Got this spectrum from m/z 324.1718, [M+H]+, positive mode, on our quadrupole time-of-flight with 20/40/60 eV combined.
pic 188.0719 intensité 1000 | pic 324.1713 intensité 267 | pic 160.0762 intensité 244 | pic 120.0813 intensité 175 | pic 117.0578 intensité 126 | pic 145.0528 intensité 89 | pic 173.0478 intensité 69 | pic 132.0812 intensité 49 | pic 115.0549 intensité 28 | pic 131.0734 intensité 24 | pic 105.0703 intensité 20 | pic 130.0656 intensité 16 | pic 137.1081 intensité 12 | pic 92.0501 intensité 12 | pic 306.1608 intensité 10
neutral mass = 323.1634
formula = C19H21N3O2
fragments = 188.0719 C11H10NO2+, 160.0762 C10H10NO+, 120.0813 C8H10N+
smiles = Cc1ccc(C(C)NC(=O)c2ccc3c(c2)C(C)(C)C(=O)N3)nc1
